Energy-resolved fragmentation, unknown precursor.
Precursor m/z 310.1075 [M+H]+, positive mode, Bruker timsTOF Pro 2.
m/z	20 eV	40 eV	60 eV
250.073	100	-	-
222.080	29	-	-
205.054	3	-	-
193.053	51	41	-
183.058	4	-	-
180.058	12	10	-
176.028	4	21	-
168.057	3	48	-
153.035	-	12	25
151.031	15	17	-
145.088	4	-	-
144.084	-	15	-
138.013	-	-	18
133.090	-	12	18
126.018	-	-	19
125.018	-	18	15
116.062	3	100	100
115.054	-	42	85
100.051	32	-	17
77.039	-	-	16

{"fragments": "180.058 C10H11ClN+, 176.028 C10H7ClN+, 168.057 C9H11ClN+, 151.031 C9H8Cl+, 133.090 C9H11N+, 125.018 C7H6Cl+, 116.062 C9H8+, 115.054 C9H7+", "formula": "C13H16ClN5O2", "smiles": "COC(c1ccc(Cl)cc1)C(C)NC(=O)Cn1cnnn1"}
